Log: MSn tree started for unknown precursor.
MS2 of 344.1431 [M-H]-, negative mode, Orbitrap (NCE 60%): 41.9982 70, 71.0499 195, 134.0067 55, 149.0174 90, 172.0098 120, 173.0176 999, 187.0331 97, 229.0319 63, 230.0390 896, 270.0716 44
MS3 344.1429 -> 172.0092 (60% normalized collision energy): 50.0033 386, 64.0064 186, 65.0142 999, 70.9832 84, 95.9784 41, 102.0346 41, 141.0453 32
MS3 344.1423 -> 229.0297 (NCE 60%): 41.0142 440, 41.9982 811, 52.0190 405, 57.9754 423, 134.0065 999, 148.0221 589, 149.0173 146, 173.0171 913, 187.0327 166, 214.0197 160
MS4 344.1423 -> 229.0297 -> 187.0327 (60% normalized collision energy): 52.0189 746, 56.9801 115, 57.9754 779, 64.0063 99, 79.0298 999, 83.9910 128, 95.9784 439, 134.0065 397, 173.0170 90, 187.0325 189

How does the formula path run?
C18H22N3O2S- -(C9H18NO2)-> C9H4N2S-
FORMULA: C18H23N3O2S
SMILES: CCCCOCCCN1CC(=O)C(c2nc3ccccc3s2)=C1N
NAME: (Chimeric precursor selection)
